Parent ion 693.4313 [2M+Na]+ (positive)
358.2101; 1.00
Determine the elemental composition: C18H29N3O3
Which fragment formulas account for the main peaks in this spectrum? 358.2101 C18H29N3NaO3+
MS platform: Bruker timsTOF Pro 2
CE: 60 eV
Collision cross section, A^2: 275.9
